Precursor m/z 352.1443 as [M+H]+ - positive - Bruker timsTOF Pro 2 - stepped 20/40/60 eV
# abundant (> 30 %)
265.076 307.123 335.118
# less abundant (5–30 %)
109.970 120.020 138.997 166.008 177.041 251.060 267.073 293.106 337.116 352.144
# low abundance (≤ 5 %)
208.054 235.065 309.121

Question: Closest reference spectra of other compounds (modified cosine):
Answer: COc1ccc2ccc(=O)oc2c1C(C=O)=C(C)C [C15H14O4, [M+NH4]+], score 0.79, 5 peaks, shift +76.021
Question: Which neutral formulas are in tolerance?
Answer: C15H18F5N3O (+0.1 ppm), C15H21N5O3S (+1.5 ppm), C11H20F2N7O2P (-4.0 ppm), C19H23ClFNO2 (-8.9 ppm); 66 CHNOPSFCl formulas within 10 ppm
Question: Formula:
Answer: C15H21N5O3S
Question: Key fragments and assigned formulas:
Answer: 335.118 C15H19N4O3S+, 307.123 C14H19N4O2S+, 293.106 C13H17N4O2S+, 265.076 C11H13N4O2S+, 251.060 C10H11N4O2S+
Question: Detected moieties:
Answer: amide; thioether; pyrimidine
Question: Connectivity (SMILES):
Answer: CCCn1c(=O)n(C)c(=O)c2c(SCC(N)=O)nc(C(C)C)nc21
